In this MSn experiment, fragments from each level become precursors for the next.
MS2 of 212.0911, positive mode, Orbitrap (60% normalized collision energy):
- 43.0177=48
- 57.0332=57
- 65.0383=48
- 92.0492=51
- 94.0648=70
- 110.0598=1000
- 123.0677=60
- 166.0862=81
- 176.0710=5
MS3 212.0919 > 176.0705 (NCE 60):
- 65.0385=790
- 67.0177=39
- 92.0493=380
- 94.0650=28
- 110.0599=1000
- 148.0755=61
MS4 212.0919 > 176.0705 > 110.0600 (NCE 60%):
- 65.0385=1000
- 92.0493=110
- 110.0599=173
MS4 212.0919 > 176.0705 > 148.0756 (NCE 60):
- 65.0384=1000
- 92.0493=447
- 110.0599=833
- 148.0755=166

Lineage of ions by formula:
C10H14NO4+ -(H4O2)-> C10H10NO2+ -(C4H2O)-> C6H8NO+
C10H14NO4+ -(H4O2)-> C10H10NO2+ -(CO)-> C9H10NO+
Ionized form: [M+H]+
What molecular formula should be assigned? C10H13NO4
Output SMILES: Cc1cccc(=O)n1CC(C)(O)C(=O)O
